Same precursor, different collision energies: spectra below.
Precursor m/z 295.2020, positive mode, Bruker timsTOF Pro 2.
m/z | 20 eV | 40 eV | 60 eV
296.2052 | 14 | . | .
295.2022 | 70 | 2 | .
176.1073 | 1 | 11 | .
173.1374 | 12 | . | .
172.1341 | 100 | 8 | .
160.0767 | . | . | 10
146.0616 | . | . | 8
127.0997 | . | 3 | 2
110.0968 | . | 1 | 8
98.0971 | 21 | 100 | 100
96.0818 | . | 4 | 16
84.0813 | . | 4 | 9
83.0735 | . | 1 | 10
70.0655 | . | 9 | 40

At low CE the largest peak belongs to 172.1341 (C9H18NO2+); by high CE, 98.0971 (C6H12N+) is largest.
ADDUCT: [M+H]+
FORMULA: C16H26N2O3
SMILES: COCC(O)CN1CCC(Nc2cccc(OC)c2)CC1
